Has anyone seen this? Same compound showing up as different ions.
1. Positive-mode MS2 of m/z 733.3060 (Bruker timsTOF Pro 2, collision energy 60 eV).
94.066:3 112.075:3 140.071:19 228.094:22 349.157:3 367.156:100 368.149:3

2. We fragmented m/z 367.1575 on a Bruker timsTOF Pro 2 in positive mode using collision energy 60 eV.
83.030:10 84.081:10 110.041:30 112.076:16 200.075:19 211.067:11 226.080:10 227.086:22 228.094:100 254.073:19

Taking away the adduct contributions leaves 366.1494 from 733.3060 as [2M+H]+, 366.1502 from 367.1575 as [M+H]+.
What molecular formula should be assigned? C20H19FN4O2
Which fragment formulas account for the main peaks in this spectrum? from the [2M+H]+ precursor, 367.156 C20H20FN4O2+, 228.094 C13H11FN3+, 140.071 C7H10NO2+
Structure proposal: CN1CCC(C(=O)Nc2ccc(-c3nc4cc(F)ccc4[nH]3)cc2)CC1=O
